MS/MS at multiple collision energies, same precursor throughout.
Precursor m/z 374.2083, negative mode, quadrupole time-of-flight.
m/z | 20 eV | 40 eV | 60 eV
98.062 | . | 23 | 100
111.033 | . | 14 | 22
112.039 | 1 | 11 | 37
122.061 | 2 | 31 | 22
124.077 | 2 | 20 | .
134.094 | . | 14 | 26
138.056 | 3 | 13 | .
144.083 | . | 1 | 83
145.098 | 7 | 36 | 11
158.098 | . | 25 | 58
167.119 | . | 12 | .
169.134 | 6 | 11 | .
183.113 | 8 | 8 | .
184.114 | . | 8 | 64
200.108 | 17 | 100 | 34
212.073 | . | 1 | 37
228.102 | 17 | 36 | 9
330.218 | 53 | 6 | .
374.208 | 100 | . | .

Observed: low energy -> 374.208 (C20H28N3O4-) base peak; high energy -> 98.062 (C5H8NO-) base peak.
adduct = [M-H]-
fragments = 330.218 C19H28N3O2-; 228.102 C14H14NO2-; 212.073 C13H10NO2-; 200.108 C13H14NO-; 184.114 C13H14N-; 169.134 C9H17N2O-; 167.119 C9H15N2O-; 158.098 C11H12N-
formula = C20H29N3O4
smiles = Cc1cc(C)c(N2CC(C(=O)N(CCN(C)C)CC(=O)O)CC2=O)c(C)c1
name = 2-{N-[2-(dimethylamino)ethyl]-1-[5-oxo-1-(2,4,6-trimethylphenyl)pyrrolidin-3-yl]formamido}acetic acid
